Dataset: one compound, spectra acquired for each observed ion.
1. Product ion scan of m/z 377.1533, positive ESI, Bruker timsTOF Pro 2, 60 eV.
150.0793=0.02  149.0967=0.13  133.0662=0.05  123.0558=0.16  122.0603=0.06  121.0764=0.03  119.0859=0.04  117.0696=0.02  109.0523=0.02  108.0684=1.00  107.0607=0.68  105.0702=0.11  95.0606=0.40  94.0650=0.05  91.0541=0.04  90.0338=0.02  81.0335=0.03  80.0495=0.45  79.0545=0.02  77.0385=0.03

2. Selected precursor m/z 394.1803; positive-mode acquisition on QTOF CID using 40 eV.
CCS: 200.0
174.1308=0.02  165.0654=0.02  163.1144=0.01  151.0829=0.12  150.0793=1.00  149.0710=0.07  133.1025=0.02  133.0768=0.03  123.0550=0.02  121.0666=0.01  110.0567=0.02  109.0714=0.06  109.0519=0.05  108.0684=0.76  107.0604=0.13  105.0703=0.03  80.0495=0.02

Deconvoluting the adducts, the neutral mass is 376.1460 from 377.1533 as [M+H]+, 376.1465 from 394.1803 as [M+NH4]+.
FORMULA	C19H24N2O4S
FRAGMENTS	from the [M+H]+ precursor, 149.0967 C10H13O+, 122.0603 C7H8NO+, 108.0684 C6H8N2+, 107.0607 C6H7N2+, 105.0702 C8H9+
SMILES	COc1cc(C)c(C(C)C)cc1S(=O)(=O)Nc1ccc(NC(C)=O)cc1
